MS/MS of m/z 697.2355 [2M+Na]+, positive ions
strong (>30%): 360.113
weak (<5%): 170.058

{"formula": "C19H16FN3O2", "smiles": "O=C(CCn1nc(-c2ccc(F)cc2)ccc1=O)Nc1ccccc1", "name": "3-[3-(4-fluorophenyl)-6-oxo-1,6-dihydropyridazin-1-yl]-N-phenylpropanamide", "instrument": "Bruker timsTOF Pro 2", "collision_energy": "60 eV", "ccs": "269.6"}
